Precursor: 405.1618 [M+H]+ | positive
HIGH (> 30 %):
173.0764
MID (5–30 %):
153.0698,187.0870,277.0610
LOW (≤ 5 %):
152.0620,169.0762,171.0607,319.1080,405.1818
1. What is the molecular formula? C24H21FN2O3
2. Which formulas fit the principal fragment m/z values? 187.0870 C11H11N2O+; 173.0764 C12H10F+; 153.0698 C12H9+; 152.0620 C12H8+
3. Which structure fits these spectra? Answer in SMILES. CC(C(=O)Nc1cc(C#N)ccc1CCCC(=O)O)c1ccc(F)c2ccccc12
4. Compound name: ONO-AE3-208
5. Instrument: Orbitrap ID-X
6. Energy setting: stepped or merged NCE 20/30/60
